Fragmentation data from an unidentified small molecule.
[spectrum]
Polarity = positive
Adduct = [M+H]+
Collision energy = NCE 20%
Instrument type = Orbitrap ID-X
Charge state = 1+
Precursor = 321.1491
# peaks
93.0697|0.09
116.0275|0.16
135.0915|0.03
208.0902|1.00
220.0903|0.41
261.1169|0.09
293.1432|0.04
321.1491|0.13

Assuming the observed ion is [M+H]+, M is 321.1491 - 1.0073 = 320.1418 Da.
A 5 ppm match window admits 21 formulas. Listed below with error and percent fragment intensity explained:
C14H20N6OS -0.3 ppm, 100%
C13H22ClFN4O2 +0.9 ppm, 91%
C9H23F2N4O4P -2.1 ppm, 85%
C9H20F4N6S +3.7 ppm, 87%
The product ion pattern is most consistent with C14H20N6OS (mass error -0.3 ppm, RDBE 8).
Assigned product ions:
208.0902 C10H14N3S+, loss of C4H7N3O
116.0275 C3H6N3S+, loss of C11H15N3O
93.0697 C7H9+, loss of C7H12N6OS
Bond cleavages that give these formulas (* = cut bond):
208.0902 *C1CC2CCC(C1)N2c1nc(C)ns1
116.0275 *N(*)c1nc(C)ns1
Hence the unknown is COCc1cn(C2CC3CCC(C2)N3c2nc(C)ns2)nn1, corresponding to C14H20N6OS.
